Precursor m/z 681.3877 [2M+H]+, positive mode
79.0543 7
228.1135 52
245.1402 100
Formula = C19H24N4O2
Precursor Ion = C38H49N8O4+
Fragments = 245.1402 C13H17N4O+; 228.1135 C13H14N3O+; 79.0543 C6H7+
Smiles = Cc1nc(C(=O)NC2C=CC(CO)C2)nn1-c1ccccc1C(C)C
Instrument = Bruker timsTOF Pro 2
Collision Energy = 60 eV
Ccs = 269.1
